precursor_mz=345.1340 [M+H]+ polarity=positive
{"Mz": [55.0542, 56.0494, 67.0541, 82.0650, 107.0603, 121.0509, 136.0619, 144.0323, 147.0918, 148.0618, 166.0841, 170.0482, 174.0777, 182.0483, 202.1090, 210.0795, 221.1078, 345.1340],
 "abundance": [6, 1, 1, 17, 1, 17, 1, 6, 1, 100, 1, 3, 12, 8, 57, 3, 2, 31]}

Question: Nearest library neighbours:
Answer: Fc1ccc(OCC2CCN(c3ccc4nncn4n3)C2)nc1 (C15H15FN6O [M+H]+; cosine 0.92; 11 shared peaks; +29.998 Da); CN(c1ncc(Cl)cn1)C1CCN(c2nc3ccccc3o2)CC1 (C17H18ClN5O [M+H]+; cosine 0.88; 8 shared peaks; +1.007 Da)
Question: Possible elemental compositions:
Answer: C14H23F3O4S (-0.6 ppm), C15H17ClN8 (+0.7 ppm), C16H21FO7 (-1.2 ppm), C14H22Cl2N6 (-4.6 ppm); 37 CHNOPSFCl formulas within 5 ppm
Question: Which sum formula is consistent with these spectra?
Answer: C15H17ClN8
Question: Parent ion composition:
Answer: C15H18ClN8+
Question: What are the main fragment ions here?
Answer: 202.1090 C10H12N5+, 148.0618 C6H6N5+, 121.0509 C5H5N4+
Question: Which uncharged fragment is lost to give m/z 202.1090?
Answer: C5H6ClN3
Question: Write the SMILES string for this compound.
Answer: CN(c1ncc(Cl)cn1)C1CCN(c2ccc3nncn3n2)CC1
Question: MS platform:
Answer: Orbitrap ID-X
Question: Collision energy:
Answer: NCE 45
